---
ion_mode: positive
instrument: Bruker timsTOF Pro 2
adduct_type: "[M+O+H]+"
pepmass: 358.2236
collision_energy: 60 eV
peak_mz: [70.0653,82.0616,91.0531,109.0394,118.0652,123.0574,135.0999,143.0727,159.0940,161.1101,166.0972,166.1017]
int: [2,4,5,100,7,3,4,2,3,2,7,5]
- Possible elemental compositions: C19H27N5O (-0.4 ppm), C16H33F2NO2S (+4.1 ppm), C13H32ClN5O3 (+6.0 ppm), C15H33ClFN3O2 (-9.2 ppm); 18 CHNOPSFCl formulas within 10 ppm
- So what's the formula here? C19H27N5O
- MS2 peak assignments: 123.0574 C6H7N2O+, 118.0652 C8H8N+, 109.0394 C5H5N2O+
- Precursor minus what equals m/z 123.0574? C13H21N3O
- Proposed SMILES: Cc1cccc(N2CCN(CCCNC(=O)c3cn[nH]c3C)CC2)c1
